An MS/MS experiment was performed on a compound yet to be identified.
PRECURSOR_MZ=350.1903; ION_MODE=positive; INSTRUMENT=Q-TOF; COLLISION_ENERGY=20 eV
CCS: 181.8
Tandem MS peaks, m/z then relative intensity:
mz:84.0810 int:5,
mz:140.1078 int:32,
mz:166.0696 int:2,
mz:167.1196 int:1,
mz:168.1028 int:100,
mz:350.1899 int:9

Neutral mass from [M+H]+: 350.1903 - 1.0073 = 349.1830 Da.
Taking C18H27N3O2S from the 40 candidates at 10 ppm (+1.8 ppm error, RDBE 7).
Subformula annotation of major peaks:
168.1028 C9H14NO2+, loss of C9H14N2S
140.1078 C8H14NO+, loss of C10H14N2OS
84.0810 C5H10N+, loss of C13H18N2O2S; tetrahydropyridinium (piperidine type)
Cleavage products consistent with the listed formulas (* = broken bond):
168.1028 *C(=O)C1CCCCN1C(=O)CC
140.1078 *C1CCCCN1C(=O)CC
84.0810 *C1CCCCN1*
Hence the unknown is CCC(=O)N1CCCCC1C(=O)NC(C)c1nc2c(s1)CCCC2, corresponding to C18H27N3O2S.
A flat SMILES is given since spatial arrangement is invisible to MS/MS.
